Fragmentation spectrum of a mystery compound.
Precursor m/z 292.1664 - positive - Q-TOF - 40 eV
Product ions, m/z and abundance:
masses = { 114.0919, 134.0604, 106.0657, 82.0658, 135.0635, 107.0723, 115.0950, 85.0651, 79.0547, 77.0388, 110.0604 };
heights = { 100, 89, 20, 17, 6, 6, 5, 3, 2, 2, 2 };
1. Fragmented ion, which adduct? [M+H]+
2. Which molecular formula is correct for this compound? C15H21N3O3
3. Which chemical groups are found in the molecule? amide; methoxy; pyridine; pyrrolidine
4. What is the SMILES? COCC1(C(N)=O)CCCN1C(=O)Cc1ccc(C)nc1
5. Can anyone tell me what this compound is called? 2-(methoxymethyl)-1-[2-(6-methylpyridin-3-yl)acetyl]pyrrolidine-2-carboxamide
